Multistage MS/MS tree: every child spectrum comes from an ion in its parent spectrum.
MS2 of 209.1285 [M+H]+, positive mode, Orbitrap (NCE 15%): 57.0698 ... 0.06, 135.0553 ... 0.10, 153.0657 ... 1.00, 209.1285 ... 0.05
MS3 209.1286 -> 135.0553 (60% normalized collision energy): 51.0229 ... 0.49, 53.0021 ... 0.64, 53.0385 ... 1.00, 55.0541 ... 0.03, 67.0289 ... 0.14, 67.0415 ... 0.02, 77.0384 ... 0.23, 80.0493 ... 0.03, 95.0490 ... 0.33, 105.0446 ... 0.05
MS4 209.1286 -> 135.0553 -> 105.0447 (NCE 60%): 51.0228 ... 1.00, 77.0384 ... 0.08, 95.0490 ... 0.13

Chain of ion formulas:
C11H17N2O2+ -(C4H10O)-> C7H7N2O+ -(CH2O)-> C6H5N2+
{"formula": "C11H16N2O2", "smiles": "OC(=O)c1cc(C2CC2)n(C(C)(C)C)n1"}
